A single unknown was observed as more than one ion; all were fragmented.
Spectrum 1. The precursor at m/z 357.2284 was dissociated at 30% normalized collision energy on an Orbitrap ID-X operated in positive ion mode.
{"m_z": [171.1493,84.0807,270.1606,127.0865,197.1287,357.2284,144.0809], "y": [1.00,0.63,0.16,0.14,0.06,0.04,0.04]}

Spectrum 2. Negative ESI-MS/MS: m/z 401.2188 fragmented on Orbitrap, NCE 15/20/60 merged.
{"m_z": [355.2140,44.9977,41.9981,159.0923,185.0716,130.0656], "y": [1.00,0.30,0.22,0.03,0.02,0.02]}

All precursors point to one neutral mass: 356.2211 from 357.2284 as [M+H]+, 356.2206 from 401.2188 as [M+HCOO]-.
1. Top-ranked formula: C20H28N4O2
2. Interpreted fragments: from the [M+H]+ precursor, 270.1606 C16H20N3O+; 197.1287 C10H17N2O2+; 171.1493 C9H19N2O+; 127.0865 C6H11N2O+; 84.0807 C5H10N+
3. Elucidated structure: O=C(NCCc1c[nH]c2ccccc12)N1CCCC1CN1CCOCC1
